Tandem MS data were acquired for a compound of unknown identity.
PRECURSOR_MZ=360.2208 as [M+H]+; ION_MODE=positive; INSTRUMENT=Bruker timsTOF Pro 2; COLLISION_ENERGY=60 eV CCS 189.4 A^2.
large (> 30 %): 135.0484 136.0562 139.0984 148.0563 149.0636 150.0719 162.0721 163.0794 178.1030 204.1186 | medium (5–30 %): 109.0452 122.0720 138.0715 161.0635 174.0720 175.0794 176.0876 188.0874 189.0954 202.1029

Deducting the [M+H]+ adduct from the precursor gives 360.2208 - 1.0073 = 359.2135 Da.
Accurate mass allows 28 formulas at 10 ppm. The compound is C19H26FN5O (+3.9 ppm, 9 rings plus double bonds).
Annotated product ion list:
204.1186 C13H15FN+, loss of C6H12N4O
178.1030 C11H13FN+, loss of C8H14N4O
163.0794 C10H10FN+, loss of C9H17N4O
162.0721 C10H9FN+, loss of C9H18N4O
150.0719 C9H9FN+, loss of C10H18N4O
149.0636 C9H8FN+, loss of C10H19N4O
148.0563 C9H7FN+, loss of C10H20N4O
136.0562 C8H7FN+, loss of C11H20N4O
135.0484 C8H6FN+, loss of C11H21N4O
What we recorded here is 1-[2-(1-{[2-(dimethylamino)pyrimidin-4-yl]amino}ethyl)-4-fluorophenyl]piperidin-4-ol, with formula C19H26FN5O and SMILES CC(Nc1ccnc(N(C)C)n1)c1cc(F)ccc1N1CCC(O)CC1.
